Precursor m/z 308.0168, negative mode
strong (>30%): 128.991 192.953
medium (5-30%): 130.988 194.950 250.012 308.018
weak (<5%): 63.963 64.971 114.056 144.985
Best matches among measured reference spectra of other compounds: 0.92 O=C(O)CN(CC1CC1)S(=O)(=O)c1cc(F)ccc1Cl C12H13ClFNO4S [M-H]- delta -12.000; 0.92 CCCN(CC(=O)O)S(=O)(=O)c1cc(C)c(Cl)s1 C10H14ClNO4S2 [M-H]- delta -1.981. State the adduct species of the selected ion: [M-H]-. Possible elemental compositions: C11H13ClFNO4S (+0.9 ppm), C7H14F2NO6PS (-2.2 ppm), C12H9ClFN5S (-3.4 ppm), C7H9ClFN7O2S (+9.6 ppm); 74 CHNOPSFCl formulas within 10 ppm. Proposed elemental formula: C11H13ClFNO4S. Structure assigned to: 2-(N-propyl-2-chloro-5-fluorobenzenesulfonamido)acetic acid. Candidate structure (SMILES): CCCN(CC(=O)O)S(=O)(=O)c1cc(F)ccc1Cl. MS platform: Bruker timsTOF Pro 2. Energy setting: 20/40/60 eV combined. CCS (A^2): 162.8.
